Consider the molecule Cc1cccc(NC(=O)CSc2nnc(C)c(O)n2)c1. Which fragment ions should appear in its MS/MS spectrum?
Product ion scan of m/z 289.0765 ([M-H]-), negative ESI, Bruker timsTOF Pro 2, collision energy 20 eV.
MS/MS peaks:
(215.095,999)
(182.003,113) (C6H4N3O2S-)
(289.076,98) (C13H13N4O2S-)
(156.024,58) (C5H6N3OS-)
(142.008,48) (C4H4N3OS-)
